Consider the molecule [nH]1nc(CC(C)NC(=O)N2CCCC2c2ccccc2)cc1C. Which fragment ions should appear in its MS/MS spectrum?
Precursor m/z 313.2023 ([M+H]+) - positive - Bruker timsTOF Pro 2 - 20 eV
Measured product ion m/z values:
m=123.0924 h=0.07 [C7H11N2+]
m=131.0863 h=0.18 [C10H11+]
m=140.1189 h=0.03 [C7H14N3+]
m=148.1127 h=1.00 [C10H14N+]
m=166.0983 h=0.44 [C8H12N3O+]
m=174.0921 h=0.06 [C11H12NO+]
m=313.2027 h=0.18 [C18H25N4O+]
CCS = 175.0
